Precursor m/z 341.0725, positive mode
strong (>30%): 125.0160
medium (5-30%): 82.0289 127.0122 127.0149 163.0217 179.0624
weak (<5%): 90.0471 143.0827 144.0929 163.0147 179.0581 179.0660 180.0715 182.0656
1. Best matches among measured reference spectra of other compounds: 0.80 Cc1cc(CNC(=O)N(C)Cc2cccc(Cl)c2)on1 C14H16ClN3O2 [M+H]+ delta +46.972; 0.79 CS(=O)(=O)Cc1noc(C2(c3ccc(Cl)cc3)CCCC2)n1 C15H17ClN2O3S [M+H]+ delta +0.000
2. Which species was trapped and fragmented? [M+H]+
3. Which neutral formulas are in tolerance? C8H17ClN8OS2 (-0.9 ppm), C15H17ClN2O3S (+1.1 ppm), C7H16Cl2F2N6O3 (+6.8 ppm), C11H13ClN8OS (+9.0 ppm), C11H13N6O5P (-9.6 ppm); 116 CHNOPSFCl formulas within 10 ppm
4. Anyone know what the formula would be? C15H17ClN2O3S
5. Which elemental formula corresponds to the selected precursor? C15H18ClN2O3S+
6. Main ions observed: 179.0624 C11H12Cl+, 125.0160 C7H6Cl+, 90.0471 C7H6+, 82.0289 C4H4NO+
7. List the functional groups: sulfonamide; benzene ring; aryl chloride
8. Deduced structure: C1CCC1C(NS(=O)(=O)Cc1ccon1)c1ccc(Cl)cc1
9. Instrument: Bruker timsTOF Pro 2
10. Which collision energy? 40 eV
11. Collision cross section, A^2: 172.3
